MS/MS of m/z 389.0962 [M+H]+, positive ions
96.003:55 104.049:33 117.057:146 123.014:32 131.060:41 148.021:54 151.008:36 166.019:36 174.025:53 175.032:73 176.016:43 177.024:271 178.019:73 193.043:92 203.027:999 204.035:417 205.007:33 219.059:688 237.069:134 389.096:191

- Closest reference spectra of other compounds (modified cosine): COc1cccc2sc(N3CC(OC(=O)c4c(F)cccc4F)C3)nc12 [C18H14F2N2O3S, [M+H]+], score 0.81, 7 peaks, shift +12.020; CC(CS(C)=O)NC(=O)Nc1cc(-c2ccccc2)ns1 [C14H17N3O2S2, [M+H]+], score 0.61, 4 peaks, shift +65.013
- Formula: C19H17FN2O4S
- Give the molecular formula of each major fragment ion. 237.069 C11H13N2O2S+, 219.059 C11H11N2OS+, 204.035 C10H8N2OS+, 203.027 C10H7N2OS+, 193.043 C9H9N2OS+, 178.019 C8H6N2OS+, 177.024 C9H7NOS+, 175.032 C9H7N2S+
- Propose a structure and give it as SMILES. COc1cccc2sc(N3CC(OC(=O)COc4ccc(F)cc4)C3)nc12
- Instrument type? Orbitrap ID-X, MSn scans merged into one pseudo-MS2
- Collision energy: stepped or merged NCE 20/30/40/60
